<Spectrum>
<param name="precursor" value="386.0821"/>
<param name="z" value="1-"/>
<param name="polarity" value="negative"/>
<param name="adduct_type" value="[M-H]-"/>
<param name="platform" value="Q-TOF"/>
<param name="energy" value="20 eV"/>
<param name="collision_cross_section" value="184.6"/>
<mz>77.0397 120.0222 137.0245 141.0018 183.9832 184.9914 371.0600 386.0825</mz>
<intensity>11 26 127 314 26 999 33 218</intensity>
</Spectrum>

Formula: C18H17N3O5S
Neutral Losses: CH3 (a methyl radical) to 371.0600
Groups: carboxylic acid; sulfonamide; benzene ring; pyrazole
Smiles: Cc1c(NS(=O)(=O)c2ccc(C(=O)O)cc2)c(=O)n(-c2ccccc2)n1C
